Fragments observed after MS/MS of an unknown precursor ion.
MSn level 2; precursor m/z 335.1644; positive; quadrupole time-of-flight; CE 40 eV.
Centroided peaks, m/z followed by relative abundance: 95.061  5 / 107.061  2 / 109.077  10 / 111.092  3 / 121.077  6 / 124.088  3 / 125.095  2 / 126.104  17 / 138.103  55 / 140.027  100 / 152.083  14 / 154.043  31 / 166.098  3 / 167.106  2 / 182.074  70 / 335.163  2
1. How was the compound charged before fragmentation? [M+H]+
2. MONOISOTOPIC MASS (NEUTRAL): 334.1560
3. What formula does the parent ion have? C17H24ClN4O+
4. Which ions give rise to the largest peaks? 182.074 C10H13ClN+; 154.043 C8H9ClN+; 140.027 C7H7ClN+; 138.103 C7H12N3+; 126.104 C6H12N3+
5. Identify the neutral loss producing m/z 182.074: C7H11N3O
6. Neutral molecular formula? C17H23ClN4O
7. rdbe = 8
8. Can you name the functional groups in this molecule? amide, aniline nitrogen, benzene ring, pyrazole, aryl chloride
9. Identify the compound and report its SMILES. CCCN(CC(=O)Nc1c(C)nn(C)c1C)c1ccc(Cl)cc1
